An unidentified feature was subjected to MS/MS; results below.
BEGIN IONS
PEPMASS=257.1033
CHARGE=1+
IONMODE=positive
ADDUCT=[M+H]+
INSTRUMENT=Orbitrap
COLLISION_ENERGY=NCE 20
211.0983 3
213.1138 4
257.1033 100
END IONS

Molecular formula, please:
C13H12N4O2
Identify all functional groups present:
carboxylic acid, benzene ring, imidazole, pyrazole
SMILES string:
Cn1ccc(-c2nc3ccccc3n2CC(=O)O)n1
